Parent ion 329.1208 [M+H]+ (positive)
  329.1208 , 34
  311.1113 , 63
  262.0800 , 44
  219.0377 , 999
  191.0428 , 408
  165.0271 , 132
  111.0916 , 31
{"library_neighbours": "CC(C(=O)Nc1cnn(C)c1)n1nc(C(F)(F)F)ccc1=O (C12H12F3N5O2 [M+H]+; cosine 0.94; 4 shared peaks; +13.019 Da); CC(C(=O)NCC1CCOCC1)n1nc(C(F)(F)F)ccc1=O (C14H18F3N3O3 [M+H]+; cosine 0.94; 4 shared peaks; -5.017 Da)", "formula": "C14H15F3N4O2", "groups": "amide; trifluoromethyl", "smiles": "CC(C(=O)NCCn1cccc1)n1nc(C(F)(F)F)ccc1=O", "instrument": "Orbitrap ID-X", "collision_energy": "20% (normalized)"}
